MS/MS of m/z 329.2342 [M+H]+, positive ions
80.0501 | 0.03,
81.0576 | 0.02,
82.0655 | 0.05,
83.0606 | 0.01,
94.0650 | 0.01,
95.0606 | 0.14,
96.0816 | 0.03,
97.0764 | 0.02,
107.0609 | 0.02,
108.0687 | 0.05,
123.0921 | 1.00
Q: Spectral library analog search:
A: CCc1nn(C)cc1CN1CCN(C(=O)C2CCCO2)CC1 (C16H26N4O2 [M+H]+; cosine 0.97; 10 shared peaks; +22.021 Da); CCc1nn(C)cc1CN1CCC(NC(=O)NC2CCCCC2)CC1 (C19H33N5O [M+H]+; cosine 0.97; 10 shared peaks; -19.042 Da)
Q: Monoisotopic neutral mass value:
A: 328.2263
Q: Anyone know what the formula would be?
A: C19H28N4O
Q: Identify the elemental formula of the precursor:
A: C19H29N4O+
Q: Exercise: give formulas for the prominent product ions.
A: 123.0921 C7H11N2+; 108.0687 C6H8N2+; 95.0606 C5H7N2+; 82.0655 C5H8N+; 80.0501 C5H6N+
Q: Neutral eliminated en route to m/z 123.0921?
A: C12H18N2O
Q: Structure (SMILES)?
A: CCc1nn(C)cc1CNCC1OCCN(C)C1c1ccccc1
Q: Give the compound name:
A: [(3-ethyl-1-methyl-1H-pyrazol-4-yl)methyl]({[(2S,3S)-4-methyl-3-phenylmorpholin-2-yl]methyl})amine
Q: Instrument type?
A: Bruker timsTOF Pro 2
Q: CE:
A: 60 eV
Q: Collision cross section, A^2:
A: 270.6
